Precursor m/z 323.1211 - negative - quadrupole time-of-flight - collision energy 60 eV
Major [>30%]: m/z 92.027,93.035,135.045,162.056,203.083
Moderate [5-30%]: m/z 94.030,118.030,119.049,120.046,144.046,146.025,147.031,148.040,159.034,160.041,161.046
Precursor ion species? [M-H]-. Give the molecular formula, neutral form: C16H18F2N2O3. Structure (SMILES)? O=C(c1cccc(O)c1)N1CCN(C(=O)C2CC2C(F)F)CC1.
